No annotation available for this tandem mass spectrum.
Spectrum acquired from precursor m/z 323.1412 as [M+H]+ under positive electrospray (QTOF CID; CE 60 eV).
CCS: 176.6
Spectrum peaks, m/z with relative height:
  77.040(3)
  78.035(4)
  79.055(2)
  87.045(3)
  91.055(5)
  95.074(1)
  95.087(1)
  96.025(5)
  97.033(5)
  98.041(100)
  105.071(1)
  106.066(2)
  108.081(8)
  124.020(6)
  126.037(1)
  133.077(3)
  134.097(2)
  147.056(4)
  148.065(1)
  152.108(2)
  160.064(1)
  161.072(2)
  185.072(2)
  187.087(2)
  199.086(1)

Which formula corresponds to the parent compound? C16H19FN2O4
SMILES: O=C(O)C1CCC(C2CCN(C(=O)c3ccncc3F)CC2)O1
